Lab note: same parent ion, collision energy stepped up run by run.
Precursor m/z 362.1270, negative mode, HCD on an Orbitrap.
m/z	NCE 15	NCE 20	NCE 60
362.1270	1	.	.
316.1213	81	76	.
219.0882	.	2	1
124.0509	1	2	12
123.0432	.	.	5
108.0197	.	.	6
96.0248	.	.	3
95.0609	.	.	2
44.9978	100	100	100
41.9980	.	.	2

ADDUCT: [M+HCOO]-
FRAGMENTS: 316.1213 C15H15FN5O2-, 124.0509 C5H6N3O-
FORMULA: C15H16FN5O2
SMILES: CC(=O)Nc1cnn(C2CCN(C(=O)c3ccncc3F)C2)c1
